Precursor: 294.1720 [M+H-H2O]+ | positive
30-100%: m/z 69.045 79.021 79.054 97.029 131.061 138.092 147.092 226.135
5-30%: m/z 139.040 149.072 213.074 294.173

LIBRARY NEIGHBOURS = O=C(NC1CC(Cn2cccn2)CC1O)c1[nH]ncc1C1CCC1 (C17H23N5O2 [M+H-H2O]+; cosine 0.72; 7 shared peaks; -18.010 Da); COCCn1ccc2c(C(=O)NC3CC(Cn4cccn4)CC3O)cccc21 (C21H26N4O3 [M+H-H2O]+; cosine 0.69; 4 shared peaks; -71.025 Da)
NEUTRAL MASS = 311.1746
FORMULA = C17H21N5O
FRAGMENTS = 226.135 C14H16N3+; 147.092 C9H11N2+; 131.061 C8H7N2+; 79.054 C6H7+; 69.045 C3H5N2+
SMILES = c1ccc2cc(CNC3CC(Cn4cccn4)CC3O)nn2c1
INSTRUMENT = Orbitrap ID-X
COLLISION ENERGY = NCE 30
